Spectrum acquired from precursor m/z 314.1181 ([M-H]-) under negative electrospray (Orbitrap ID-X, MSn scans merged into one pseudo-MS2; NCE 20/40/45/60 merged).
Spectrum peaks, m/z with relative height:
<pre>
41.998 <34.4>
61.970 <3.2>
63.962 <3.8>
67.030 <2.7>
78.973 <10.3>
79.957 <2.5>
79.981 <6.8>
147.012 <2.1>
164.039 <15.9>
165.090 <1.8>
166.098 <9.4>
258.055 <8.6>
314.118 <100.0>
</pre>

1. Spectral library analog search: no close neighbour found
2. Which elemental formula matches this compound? C13H21N3O4S
3. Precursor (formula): C13H20N3O4S-
4. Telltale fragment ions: 41.998 = cyanate
5. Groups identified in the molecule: amide; sulfonamide; pyrazole
6. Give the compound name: 1-tert-butyl-N-(oxane-3-sulfonyl)-1H-pyrazole-4-carboxamide
7. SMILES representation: CC(C)(C)n1cc(C(=O)NS(=O)(=O)C2CCCOC2)cn1
